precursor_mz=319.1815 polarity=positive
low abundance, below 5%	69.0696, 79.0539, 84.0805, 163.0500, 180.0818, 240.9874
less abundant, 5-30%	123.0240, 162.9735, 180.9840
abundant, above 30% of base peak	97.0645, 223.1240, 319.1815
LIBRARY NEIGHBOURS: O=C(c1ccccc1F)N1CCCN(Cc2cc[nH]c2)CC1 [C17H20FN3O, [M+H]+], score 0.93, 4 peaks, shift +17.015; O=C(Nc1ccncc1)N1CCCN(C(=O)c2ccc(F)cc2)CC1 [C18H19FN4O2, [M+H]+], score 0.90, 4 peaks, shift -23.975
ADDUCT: [M+H]+
CANDIDATE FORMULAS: C18H23FN2O2 (-0.4 ppm), C9H25F2N6O2P (-0.8 ppm), C13H26F4N2S (-3.3 ppm); 14 CHNOPSFCl formulas within 5 ppm
FORMULA: C18H23FN2O2
FRAGMENTS: 223.1240 C12H16FN2O+, 123.0240 C7H4FO+, 97.0645 C6H9O+
RDBE: 8
SMILES: CC1(C)CC1C(=O)N1CCCN(C(=O)c2ccc(F)cc2)CC1
INSTRUMENT: Orbitrap ID-X
COLLISION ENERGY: 20% (normalized)
